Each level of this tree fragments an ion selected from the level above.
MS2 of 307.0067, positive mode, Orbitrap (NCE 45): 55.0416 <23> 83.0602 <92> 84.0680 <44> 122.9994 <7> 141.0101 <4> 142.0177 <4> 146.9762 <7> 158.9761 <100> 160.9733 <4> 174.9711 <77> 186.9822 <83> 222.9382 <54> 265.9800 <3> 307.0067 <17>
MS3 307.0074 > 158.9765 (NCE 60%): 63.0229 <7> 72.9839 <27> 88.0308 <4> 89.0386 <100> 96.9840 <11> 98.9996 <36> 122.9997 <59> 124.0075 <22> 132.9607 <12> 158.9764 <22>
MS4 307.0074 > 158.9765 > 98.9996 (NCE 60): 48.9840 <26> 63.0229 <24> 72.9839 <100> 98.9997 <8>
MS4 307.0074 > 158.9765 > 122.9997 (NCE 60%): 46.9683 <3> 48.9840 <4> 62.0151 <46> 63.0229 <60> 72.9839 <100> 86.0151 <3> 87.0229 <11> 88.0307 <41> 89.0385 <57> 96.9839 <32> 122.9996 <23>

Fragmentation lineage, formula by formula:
C11H13Cl2N2O2S+ -(C4H8N2O2S)-> C7H5Cl2+ -(C2HCl)-> C5H4Cl+
C11H13Cl2N2O2S+ -(C4H8N2O2S)-> C7H5Cl2+ -(ClH)-> C7H4Cl+
Question: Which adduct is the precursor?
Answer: [M+H]+
Question: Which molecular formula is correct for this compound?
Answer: C11H12Cl2N2O2S
Question: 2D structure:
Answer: CC1=NCCN1S(=O)(=O)c1cc(C)c(Cl)cc1Cl
